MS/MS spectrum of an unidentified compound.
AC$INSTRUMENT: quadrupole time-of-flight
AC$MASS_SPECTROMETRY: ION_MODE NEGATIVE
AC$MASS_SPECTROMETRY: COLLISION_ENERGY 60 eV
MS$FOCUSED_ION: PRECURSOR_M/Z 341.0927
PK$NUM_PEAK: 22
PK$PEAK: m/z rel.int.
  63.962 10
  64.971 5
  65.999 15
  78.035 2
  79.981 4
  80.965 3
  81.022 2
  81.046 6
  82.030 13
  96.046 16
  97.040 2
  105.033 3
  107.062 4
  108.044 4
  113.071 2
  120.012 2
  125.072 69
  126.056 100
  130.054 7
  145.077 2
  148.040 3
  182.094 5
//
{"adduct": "[M-H]-", "formula": "C13H18N4O5S", "smiles": "Cc1noc(C2CCC(CNS(=O)(=O)c3c(C)noc3C)O2)n1", "name": "3,5-dimethyl-N-{[(2R,5S)-5-(3-methyl-1,2,4-oxadiazol-5-yl)oxolan-2-yl]methyl}-1,2-oxazole-4-sulfonamide"}
